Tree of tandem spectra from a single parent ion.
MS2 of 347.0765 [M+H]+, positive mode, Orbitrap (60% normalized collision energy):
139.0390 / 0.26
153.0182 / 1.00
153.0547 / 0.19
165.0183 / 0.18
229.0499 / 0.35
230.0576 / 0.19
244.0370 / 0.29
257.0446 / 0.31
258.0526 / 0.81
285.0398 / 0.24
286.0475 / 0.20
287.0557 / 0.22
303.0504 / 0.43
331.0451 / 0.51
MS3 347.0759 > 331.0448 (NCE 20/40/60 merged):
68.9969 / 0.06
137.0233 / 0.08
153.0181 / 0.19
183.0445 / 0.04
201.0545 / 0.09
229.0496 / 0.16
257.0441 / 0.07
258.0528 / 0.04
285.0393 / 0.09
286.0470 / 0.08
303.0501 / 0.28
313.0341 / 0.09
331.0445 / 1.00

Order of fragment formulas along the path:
C17H15O8+ -(CH4)-> C16H11O8+
Q: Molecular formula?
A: C17H14O8
Q: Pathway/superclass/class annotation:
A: Shikimates and Phenylpropanoids; Flavonoids
Q: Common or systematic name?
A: Syringetin
Q: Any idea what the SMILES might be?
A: COc1cc(-c2oc3cc(O)cc(O)c3c(=O)c2O)cc(OC)c1O
